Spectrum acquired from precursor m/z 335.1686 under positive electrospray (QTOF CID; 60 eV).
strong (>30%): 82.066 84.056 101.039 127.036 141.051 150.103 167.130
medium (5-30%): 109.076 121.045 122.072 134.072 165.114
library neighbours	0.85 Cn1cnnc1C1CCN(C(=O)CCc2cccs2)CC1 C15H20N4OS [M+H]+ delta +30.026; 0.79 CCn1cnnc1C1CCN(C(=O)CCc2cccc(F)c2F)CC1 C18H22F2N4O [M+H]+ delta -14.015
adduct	[M+H]+
neutral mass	334.1605
formula	C17H20F2N4O
fragments	150.103 C8H12N3+; 127.036 C7H5F2+; 82.066 C5H8N+
smiles	Cn1cnnc1C1CCN(C(=O)CCc2ccc(F)c(F)c2)CC1
name	3-(3,4-difluorophenyl)-1-[4-(4-methyl-4H-1,2,4-triazol-3-yl)piperidin-1-yl]propan-1-one
